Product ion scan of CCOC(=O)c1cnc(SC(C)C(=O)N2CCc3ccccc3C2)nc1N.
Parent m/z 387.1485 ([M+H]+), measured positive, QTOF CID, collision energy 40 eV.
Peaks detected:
(111.001, 6%)
(132.081, 9%)
(160.113, 5%)
(167.082, 2%)
(180.023, 15%)
(198.034, 75%)
(200.029, 6%)
(226.028, 28%)
(226.065, 100%)
(228.061, 7%)
(254.060, 36%)
(256.055, 3%)
Ion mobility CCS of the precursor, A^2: 197.4
